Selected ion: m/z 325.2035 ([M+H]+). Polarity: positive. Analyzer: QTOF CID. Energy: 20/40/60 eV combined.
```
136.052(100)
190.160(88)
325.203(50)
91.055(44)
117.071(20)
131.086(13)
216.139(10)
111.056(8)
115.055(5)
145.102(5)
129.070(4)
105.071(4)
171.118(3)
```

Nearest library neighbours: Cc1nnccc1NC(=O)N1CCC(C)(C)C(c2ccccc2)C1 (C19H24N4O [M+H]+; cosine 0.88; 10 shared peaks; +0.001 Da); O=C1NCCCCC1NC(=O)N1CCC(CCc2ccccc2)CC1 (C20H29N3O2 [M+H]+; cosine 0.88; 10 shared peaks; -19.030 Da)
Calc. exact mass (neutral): 324.1950
Neutral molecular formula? C19H24N4O
Main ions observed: 190.160 C13H20N+; 136.052 C6H6N3O+; 91.055 C7H7+
SMILES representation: N(C(=O)N1CCC(CCc2ccccc2)CC1)c1ccnnc1C
